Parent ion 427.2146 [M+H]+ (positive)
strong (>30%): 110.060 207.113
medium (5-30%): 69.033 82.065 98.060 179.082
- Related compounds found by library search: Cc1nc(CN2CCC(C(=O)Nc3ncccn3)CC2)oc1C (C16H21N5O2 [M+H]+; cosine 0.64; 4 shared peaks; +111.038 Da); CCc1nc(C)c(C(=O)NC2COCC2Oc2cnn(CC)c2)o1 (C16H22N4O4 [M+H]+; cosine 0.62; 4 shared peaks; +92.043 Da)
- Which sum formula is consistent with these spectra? C23H27FN4O3
- Main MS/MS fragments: 207.113 C11H15N2O2+, 179.082 C9H11N2O2+, 82.065 C5H8N+, 69.033 C4H5O+
- For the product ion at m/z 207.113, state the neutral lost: C12H13FN2O
- Any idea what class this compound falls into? Pyridopyrimidines
- Structure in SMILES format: c1(=O)c(CCN2CCC(c3noc4cc(F)ccc34)CC2)c(C)nc2n1CCCC2O
- Best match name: Paliperidone
- MS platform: Orbitrap ID-X
- Energy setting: NCE 60%
